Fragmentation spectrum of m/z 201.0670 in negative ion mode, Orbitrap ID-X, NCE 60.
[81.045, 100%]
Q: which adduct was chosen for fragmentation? [M-H]-
Exact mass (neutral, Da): 202.0742
Which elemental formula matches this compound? C11H10N2O2
What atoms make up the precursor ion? C11H9N2O2-
Annotation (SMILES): Cc1ccn(-c2cccc(C(=O)O)c2)n1
Structure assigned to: 3-(3-methyl-1H-pyrazol-1-yl)benzoic acid
